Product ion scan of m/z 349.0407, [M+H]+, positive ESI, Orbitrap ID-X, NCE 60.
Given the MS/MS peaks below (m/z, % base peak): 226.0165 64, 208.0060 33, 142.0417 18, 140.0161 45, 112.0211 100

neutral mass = 348.0335
precursor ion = C16H14ClN2O3S+
fragments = 208.0060 C9H6NO3S+; 142.0417 C7H9ClN+; 140.0161 C6H6NOS+
formula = C16H13ClN2O3S
rdbe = 11
groups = amide, phenol, benzene ring, pyridine, thiophene, aryl chloride
smiles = Cc1ccc(NC(=O)c2c(O)c3sccc3n(C)c2=O)c(Cl)c1
